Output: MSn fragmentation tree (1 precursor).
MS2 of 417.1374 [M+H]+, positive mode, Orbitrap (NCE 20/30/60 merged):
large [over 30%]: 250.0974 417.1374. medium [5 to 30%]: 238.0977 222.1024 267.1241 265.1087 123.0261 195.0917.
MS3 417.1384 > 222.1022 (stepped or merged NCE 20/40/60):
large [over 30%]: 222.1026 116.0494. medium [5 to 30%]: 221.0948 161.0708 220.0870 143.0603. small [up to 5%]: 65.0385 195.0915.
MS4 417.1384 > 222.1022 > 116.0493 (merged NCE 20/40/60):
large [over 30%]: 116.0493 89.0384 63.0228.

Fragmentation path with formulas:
C23H21N4O2S+ -(C9H9NO2S)-> C14H12N3+
- Assigned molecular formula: C23H20N4O2S
- Predicted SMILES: O=C(CSc1ccccc1)N1CCc2nc3cc(-c4ccccc4)[nH]n3c(=O)c2C1
